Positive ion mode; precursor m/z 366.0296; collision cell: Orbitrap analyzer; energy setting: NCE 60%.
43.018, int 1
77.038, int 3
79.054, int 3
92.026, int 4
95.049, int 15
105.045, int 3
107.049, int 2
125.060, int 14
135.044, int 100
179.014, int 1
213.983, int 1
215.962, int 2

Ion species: [M+H]+. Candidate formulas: C10H12ClF4N3O3S (-0.2 ppm), C17H13Cl2NO4 (+0.4 ppm), C9H13ClN7O3PS (-1.0 ppm), C11H14Cl2N5O3P (+3.3 ppm), C18H14Cl2FNS (+4.2 ppm); 69 CHNOPSFCl formulas within 5 ppm. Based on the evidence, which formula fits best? C17H13Cl2NO4. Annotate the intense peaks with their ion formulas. 135.044 C8H7O2+; 95.049 C6H7O+. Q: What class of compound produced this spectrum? Carbonyl compounds. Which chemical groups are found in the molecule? lactam; ketone; alcohol; methoxy; benzene ring; aryl chloride. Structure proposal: COc1ccc(C(=O)CC2(O)C(=O)Nc3c(Cl)ccc(Cl)c32)cc1. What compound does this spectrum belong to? YK-4-279.
